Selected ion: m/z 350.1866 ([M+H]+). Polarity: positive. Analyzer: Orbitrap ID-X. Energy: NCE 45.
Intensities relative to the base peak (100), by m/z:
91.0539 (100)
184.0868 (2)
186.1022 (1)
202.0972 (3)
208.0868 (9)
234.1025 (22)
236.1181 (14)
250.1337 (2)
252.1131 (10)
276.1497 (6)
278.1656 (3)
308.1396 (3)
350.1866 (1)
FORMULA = C21H23N3O2
SMILES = CCOC(=O)c1nc(N(Cc2ccccc2)C(C)C)c2ccccc2n1
